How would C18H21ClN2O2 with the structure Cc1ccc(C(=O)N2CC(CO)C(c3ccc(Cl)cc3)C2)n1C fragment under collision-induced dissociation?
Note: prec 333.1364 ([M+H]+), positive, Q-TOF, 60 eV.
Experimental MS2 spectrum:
162.0243 13 C10H7Cl+
149.0160 11 C9H6Cl+
142.0779 59 C11H10+
141.0705 65 C11H9+
130.0780 26 C10H10+
129.0705 22 C10H9+
128.0624 12 C10H8+
125.0159 100 C7H6Cl+
122.0607 96 C7H8NO+
116.0623 40 C9H8+
115.0548 52 C9H7+
94.0657 26 C6H8N+
